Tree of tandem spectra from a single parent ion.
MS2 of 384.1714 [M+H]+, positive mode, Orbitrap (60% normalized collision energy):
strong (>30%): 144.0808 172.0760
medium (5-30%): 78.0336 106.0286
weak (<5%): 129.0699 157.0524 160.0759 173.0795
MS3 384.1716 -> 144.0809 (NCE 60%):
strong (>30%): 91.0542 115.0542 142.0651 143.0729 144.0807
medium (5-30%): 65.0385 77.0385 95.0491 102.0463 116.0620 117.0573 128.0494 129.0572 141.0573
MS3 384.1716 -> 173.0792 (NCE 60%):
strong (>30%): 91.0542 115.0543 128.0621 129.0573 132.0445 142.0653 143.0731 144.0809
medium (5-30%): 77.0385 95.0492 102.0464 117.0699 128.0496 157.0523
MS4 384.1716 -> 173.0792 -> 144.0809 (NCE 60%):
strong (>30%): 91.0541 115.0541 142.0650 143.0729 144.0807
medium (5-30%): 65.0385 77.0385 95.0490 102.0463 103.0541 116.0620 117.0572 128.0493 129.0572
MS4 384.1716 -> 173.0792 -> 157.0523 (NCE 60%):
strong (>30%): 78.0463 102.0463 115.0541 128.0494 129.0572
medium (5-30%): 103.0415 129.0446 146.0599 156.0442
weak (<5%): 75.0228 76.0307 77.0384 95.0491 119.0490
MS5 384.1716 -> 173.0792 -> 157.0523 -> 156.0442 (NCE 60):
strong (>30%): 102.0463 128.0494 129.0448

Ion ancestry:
C24H22N3O2+ -(C14H12N2O2)-> C10H10N+
Based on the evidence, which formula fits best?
C24H21N3O2
Structure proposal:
Cc1ccccc1N(Cc1cc2cccc(C)c2[nH]c1=O)C(=O)c1cccnc1
